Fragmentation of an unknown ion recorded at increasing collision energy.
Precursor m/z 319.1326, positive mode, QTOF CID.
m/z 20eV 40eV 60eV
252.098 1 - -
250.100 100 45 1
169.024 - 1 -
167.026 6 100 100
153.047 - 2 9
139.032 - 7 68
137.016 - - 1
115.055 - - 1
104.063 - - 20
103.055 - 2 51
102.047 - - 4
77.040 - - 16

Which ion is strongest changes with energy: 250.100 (C14H17ClNO+) at the low end, 167.026 (C9H8ClO+) at the high end.
{"adduct": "[M+H]+", "fragments": "250.100 C14H17ClNO+; 167.026 C9H8ClO+; 139.032 C8H8Cl+; 104.063 C8H8+; 103.055 C8H7+; 77.040 C6H5+", "formula": "C16H19ClN4O", "smiles": "Cc1cc(Cl)c(C(=O)N2CCCC2Cn2ccnn2)cc1C", "name": "1-{[(2S)-1-(2-chloro-4,5-dimethylbenzoyl)pyrrolidin-2-yl]methyl}-1H-1,2,3-triazole"}
